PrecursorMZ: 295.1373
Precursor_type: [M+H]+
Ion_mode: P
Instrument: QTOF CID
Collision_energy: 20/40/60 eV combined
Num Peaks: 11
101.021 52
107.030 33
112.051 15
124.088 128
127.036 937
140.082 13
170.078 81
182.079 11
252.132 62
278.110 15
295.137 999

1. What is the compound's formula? C14H16F2N4O
2. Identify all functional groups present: tertiary amine; aniline nitrogen; benzene ring; piperidine; aryl fluoride
3. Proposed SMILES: C1CCC(c2nnc(N)o2)CN1Cc1c(F)cccc1F
